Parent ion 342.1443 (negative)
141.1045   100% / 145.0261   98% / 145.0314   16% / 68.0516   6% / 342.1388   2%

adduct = [M-H]-
formula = C16H20F3N3O2
smiles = c1c(CCNC(=O)N2CCCN(C(C)=O)CC2)cc(F)c(F)c1F
instrument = Bruker timsTOF Pro 2
collision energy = 20/40/60 eV combined
ccs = 177.5
